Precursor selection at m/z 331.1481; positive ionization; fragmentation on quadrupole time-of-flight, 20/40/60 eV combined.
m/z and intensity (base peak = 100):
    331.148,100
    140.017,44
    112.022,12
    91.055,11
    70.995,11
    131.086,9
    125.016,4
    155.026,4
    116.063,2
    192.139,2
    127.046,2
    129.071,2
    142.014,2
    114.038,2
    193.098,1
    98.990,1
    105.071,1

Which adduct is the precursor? [M+H]+. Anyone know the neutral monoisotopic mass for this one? 330.1402. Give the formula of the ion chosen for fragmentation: C18H23N2O2S+. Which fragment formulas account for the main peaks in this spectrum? 155.026 C6H7N2OS+, 140.017 C6H6NOS+, 131.086 C10H11+, 125.016 C5H5N2S+, 112.022 C5H6NS+, 91.055 C7H7+. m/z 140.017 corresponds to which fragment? C6H6NOS+. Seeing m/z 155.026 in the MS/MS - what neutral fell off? C12H16O. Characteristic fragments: 91.055 = benzyl/tropylium. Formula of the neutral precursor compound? C18H22N2O2S. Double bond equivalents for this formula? 9. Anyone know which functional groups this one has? amide; benzene ring; morpholine; thiazole. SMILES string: Cc1nc(C)c(C(=O)N2CCOC(CCc3ccccc3)C2)s1. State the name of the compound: 4-(2,4-dimethyl-1,3-thiazole-5-carbonyl)-2-(2-phenylethyl)morpholine.
